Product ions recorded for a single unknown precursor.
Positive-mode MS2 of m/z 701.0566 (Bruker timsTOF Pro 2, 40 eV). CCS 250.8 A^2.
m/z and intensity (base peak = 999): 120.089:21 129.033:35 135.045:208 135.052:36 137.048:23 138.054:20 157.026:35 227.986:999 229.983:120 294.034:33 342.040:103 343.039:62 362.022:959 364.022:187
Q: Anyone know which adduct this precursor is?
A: [2M+Na]+
Q: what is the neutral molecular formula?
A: C15H14ClNO4S
Q: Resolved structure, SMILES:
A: OC(=O)C(c1ccccc1)N(C)S(=O)(=O)c1ccccc1Cl
Q: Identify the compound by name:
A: 2-(N-methyl-2-chlorobenzenesulfonamido)-2-phenylacetic acid
